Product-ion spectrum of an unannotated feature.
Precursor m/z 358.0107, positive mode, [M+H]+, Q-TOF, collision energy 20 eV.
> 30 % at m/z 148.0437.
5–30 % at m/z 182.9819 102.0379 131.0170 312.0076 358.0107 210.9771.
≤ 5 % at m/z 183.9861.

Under [M+H]+, neutral M equals 358.0107 - 1.0073 = 357.0034 Da.
The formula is C14H16BrNO3S (0.0 ppm, RDBE 7).
Working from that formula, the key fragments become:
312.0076 C13H15BrNOS+, loss of formic acid (or H2O + CO) (CH2O2)
182.9819 C8H8Br+, loss of C6H9NO3S
148.0437 C5H10NO2S+, loss of C9H7BrO
131.0170 C5H7O2S+, loss of C9H10BrNO
102.0379 C4H8NS+, loss of C10H9BrO3
Each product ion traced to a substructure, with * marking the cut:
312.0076 *C1(NC(=O)CCc2cccc(Br)c2)CCSC1
182.9819 *CCc1cccc(Br)c1
148.0437 *NC1(C(=O)O)CCSC1
131.0170 *C1(C(=O)O)CCSC1
Verdict: c1ccc(Br)cc1CCC(=O)NC1(C(=O)O)CCSC1 (formula C14H16BrNO3S).
